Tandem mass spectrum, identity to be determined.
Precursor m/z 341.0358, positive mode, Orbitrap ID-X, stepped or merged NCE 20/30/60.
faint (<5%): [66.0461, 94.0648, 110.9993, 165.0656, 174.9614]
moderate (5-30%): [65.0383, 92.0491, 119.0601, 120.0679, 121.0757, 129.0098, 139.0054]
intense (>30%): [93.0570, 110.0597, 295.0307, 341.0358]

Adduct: [M+H]+
Formula: C14H13ClN2O4S
Smiles: O=C(O)CN(Cc1ccccn1)S(=O)(=O)c1cccc(Cl)c1
